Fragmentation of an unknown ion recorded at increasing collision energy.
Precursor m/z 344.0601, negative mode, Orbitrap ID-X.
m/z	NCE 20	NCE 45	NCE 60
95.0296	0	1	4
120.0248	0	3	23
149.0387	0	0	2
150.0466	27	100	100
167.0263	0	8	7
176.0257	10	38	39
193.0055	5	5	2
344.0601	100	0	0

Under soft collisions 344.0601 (C17H12ClFN3O2-) leads; under hard collisions 150.0466 (C7H5FN3-) leads.
In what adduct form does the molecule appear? [M-H]-
Fragment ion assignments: 150.0466 C7H5FN3-; 120.0248 C7H3FN-
Write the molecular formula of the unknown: C17H13ClFN3O2
Assigned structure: O=C(Nc1n[nH]c2ccc(F)cc12)C1CCOc2ccc(Cl)cc21
